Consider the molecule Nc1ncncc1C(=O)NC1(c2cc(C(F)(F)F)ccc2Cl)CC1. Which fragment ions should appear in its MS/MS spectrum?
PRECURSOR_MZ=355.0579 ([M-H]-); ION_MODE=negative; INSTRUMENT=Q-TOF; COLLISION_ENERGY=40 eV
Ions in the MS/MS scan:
92.0270	48
119.0350	999
133.0407	38
147.0335	100
172.0155	44
175.0623	148
178.0247	27
178.0476	27
198.0370	44
213.0334	35
231.0140	41
256.0721	33
265.0791	52
275.0421	26
295.0402	28
310.0335	68
Ion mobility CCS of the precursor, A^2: 175.5
